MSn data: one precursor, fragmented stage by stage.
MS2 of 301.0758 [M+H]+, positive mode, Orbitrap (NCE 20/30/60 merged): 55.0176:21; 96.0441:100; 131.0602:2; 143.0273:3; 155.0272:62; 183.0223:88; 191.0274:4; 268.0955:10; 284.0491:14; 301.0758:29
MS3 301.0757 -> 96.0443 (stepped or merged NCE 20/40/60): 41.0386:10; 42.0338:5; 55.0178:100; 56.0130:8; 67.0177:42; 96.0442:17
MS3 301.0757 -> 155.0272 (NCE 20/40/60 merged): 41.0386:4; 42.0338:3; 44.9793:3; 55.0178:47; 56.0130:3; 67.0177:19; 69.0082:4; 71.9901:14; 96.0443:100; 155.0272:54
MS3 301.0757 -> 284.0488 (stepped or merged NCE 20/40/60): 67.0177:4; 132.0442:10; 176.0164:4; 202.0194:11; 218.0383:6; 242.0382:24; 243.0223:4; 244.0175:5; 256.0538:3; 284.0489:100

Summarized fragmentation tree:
C14H13N4O2S+ -(C8H6N2O)-> C6H7N2OS+
C14H13N4O2S+ -(H3N)-> C14H10N3O2S+
What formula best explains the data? C14H12N4O2S. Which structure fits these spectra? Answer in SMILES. Cc1cc(=O)nc(SCC(=O)Nc2ccccc2C#N)[nH]1.
